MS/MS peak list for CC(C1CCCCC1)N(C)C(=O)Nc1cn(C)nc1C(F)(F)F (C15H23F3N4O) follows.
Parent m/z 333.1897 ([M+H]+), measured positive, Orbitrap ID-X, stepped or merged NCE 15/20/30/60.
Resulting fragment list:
strong (>30%): 163.0612 203.0740 313.1837 333.1900
medium (5-30%): 55.0540 69.0696 183.0677
weak (<5%): 41.0385
